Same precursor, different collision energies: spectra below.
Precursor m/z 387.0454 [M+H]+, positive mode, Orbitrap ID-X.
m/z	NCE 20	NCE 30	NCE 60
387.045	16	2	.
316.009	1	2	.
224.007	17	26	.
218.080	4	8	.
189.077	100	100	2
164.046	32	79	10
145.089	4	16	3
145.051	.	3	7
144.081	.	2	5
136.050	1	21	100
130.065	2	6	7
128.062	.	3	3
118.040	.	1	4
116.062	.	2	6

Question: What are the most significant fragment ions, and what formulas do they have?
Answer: 224.007 C10H11BrN+, 189.077 C9H9N4O+, 145.089 C10H11N+
Question: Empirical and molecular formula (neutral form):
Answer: C17H15BrN4O2
Question: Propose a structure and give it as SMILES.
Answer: O=C(c1ccc2[nH]cnc2n1)N1CCOC(c2ccc(Br)cc2)C1
